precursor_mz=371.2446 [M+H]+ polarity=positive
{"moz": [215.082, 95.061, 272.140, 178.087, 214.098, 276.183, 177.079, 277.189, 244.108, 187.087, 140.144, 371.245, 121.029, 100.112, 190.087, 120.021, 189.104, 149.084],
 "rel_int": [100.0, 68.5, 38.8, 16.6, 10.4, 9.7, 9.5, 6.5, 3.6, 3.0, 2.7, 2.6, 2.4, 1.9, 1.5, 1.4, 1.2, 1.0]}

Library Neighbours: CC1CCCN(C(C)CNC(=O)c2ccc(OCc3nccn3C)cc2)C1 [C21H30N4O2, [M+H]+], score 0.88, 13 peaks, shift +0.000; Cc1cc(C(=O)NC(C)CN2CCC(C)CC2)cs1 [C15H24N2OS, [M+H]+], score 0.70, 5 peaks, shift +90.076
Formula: C21H30N4O2
Rdbe: 9
Smiles: CC1CCCCN1CCCNC(=O)c1ccc(OCc2nccn2C)cc1
Instrument: Bruker timsTOF Pro 2
Collision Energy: 40 eV
Ccs: 199.5
